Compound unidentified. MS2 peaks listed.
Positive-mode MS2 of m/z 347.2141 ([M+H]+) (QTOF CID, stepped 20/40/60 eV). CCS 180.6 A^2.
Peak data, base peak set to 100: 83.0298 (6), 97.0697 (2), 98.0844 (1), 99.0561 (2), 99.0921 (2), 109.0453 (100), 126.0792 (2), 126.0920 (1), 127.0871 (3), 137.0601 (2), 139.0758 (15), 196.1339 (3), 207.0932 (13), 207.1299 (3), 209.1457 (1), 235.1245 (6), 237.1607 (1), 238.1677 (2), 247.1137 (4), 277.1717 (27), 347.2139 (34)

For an [M+H]+ ion, the uncharged species has mass 347.2141 - 1.0073 = 346.2068 Da.
Tolerance 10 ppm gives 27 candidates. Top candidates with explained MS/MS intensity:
C17H28F2N2O3 +0.1 ppm, 71%
C18H32FO3P -1.4 ppm, 65%
C20H27FN2O2 +3.4 ppm, 98%
C17H31FN2O2S -6.4 ppm, 71%
C13H24F2N8O +7.8 ppm, 75%
The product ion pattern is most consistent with C20H27FN2O2 (mass error +3.4 ppm, RDBE 8).
Fragment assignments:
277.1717 C16H22FN2O+, loss of C4H6O
235.1245 C13H16FN2O+, loss of C7H12O
207.0932 C11H12FN2O+, loss of C9H16O
139.0758 C8H11O2+, loss of C12H17FN2
127.0871 C6H11N2O+, loss of C14H17FO
109.0453 C7H6F+, loss of C13H22N2O2; fluorobenzyl
Explained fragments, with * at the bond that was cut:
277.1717 *CCC(*)C(=O)N1CCCN(Cc2ccc(F)cc2)CC1
235.1245 *C(=O)N1CCCN(Cc2ccc(F)cc2)CC1
139.0758 *C(=O)C1CCOC1C(=C)C
127.0871 *C(=O)N1CCCN(*)CC1
ID: C=C(C)C1OCCC1C(=O)N1CCCN(Cc2ccc(F)cc2)CC1  FORMULA: C20H27FN2O2
Alternative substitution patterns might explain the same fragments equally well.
